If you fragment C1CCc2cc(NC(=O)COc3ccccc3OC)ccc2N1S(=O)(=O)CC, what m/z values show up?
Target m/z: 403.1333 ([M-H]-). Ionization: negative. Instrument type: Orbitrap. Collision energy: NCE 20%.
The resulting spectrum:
peak_mz: 63.9619, 93.0009, 309.1230
relative abundance: 8, 100, 7
ann: O2S-, C2H5O2S-, C18H17N2O3-
